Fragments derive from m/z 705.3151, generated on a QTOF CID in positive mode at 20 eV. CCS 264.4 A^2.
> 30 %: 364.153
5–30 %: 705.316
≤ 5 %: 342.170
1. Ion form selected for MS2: [2M+Na]+
2. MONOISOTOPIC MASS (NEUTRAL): 341.1627
3. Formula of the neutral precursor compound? C20H23NO4
4. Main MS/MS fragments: 364.153 C20H23NNaO4+
5. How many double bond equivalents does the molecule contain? 10
